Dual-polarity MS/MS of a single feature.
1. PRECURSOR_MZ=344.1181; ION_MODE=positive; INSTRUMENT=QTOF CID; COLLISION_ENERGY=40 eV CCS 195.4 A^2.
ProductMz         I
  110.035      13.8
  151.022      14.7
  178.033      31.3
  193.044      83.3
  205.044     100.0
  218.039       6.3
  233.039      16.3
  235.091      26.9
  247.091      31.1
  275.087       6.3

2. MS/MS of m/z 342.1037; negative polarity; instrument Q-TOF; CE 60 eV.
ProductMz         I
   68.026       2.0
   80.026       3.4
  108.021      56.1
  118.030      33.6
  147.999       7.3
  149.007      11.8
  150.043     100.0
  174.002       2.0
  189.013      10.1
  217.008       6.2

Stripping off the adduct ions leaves 343.1108 from 344.1181 as [M+H]+, 343.1110 from 342.1037 as [M-H]-.
Empirical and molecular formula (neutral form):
C16H17N5O2S
Fragment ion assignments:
from the [M-H]- precursor, 217.008 C10H5N2O2S-; 189.013 C9H5N2OS-; 108.021 C4H2N3O-; 80.026 C3H2N3-
Any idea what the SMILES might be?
CC(C)Oc1ccc(-c2csc(NC(=O)Cn3cncn3)n2)cc1
Compound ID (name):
N-{4-[4-(propan-2-yloxy)phenyl]-1,3-thiazol-2-yl}-2-(1H-1,2,4-triazol-1-yl)acetamide
